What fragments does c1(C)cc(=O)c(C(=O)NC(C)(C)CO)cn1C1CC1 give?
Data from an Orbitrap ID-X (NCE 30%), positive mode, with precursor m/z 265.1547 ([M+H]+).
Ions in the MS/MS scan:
[72.0807,0.02];[175.0867,0.18];[176.0708,0.08];[193.0972,0.30];[194.0812,1.00];[247.1443,0.06]
